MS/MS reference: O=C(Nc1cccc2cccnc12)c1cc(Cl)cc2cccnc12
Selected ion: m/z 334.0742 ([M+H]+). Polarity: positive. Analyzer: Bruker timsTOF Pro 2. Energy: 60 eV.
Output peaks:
mz=99.024 | relInt=3
mz=101.039 | relInt=4
mz=126.034 | relInt=14
mz=127.042 | relInt=39
mz=135.000 | relInt=4
mz=154.041 | relInt=6
mz=162.011 | relInt=100
mz=190.006 | relInt=19
mz=280.088 | relInt=3
mz=315.056 | relInt=2
